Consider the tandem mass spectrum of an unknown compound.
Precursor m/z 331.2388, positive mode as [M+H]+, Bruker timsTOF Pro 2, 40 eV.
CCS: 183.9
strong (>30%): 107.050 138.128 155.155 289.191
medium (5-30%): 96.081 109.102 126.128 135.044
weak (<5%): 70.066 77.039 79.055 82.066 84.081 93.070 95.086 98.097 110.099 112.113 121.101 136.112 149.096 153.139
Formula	C20H30N2O2
Smiles	O(c1ccccc1CC(=O)N1CC2(CCNCC2)CC1C)C(C)C
Name	1-{3-methyl-2,8-diazaspiro[4.5]decan-2-yl}-2-[2-(propan-2-yloxy)phenyl]ethan-1-one
